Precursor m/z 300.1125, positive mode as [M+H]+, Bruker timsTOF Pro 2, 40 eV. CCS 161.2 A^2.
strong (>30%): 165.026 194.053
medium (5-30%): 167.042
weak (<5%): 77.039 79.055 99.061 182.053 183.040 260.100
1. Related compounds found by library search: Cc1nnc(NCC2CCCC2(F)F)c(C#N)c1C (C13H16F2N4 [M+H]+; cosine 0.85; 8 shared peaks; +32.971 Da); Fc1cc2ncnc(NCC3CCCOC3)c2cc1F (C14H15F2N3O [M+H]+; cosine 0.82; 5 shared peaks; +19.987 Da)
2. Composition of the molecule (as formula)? C14H13F4N3
3. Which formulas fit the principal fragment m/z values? 194.053 C9H6F2N3+, 167.042 C8H5F2N2+, 165.026 C8H3F2N2+
4. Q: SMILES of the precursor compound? Fc1cc2ncc(NCC3CCCC3(F)F)nc2cc1F
